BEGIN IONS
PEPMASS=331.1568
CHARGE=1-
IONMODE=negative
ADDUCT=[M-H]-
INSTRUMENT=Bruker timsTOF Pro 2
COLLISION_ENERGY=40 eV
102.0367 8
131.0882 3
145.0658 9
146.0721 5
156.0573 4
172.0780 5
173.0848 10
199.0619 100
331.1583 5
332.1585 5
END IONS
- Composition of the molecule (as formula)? C20H20N4O
- In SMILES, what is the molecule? C1CC1(C(=O)Nc1cccc(-c2n[nH]c(C)n2)c1)c1ccccc1C
- Compound: N-[3-(5-methyl-1H-1,2,4-triazol-3-yl)phenyl]-1-(2-methylphenyl)cyclopropane-1-carboxamide
